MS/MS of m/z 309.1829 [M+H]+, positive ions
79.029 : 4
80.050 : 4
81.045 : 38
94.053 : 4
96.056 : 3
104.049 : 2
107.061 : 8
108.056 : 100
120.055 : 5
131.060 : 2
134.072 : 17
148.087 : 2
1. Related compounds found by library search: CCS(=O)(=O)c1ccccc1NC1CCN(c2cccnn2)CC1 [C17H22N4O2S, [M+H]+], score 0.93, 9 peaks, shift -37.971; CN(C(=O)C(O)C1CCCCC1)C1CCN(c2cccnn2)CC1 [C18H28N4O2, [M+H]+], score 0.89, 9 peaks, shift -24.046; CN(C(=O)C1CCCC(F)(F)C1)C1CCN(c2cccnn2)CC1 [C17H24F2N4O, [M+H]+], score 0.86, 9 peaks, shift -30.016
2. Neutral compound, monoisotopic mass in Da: 308.1749
3. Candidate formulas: C17H20N6 (+2.2 ppm), C9H21F5N6 (+2.7 ppm), C13H28N2O4S (-4.4 ppm); 24 CHNOPSFCl formulas within 10 ppm
4. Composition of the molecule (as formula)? C17H20N6
5. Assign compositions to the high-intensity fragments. 134.072 C7H8N3+, 120.055 C6H6N3+, 108.056 C5H6N3+, 107.061 C6H7N2+, 81.045 C4H5N2+
6. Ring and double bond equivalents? 11
7. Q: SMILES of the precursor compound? Cc1cc(C)c(C#N)c(NC2CCN(c3cccnn3)CC2)n1
8. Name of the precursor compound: 4,6-dimethyl-2-{[1-(pyridazin-3-yl)piperidin-4-yl]amino}pyridine-3-carbonitrile
9. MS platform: Bruker timsTOF Pro 2
10. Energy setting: 60 eV
11. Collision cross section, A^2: 176.8
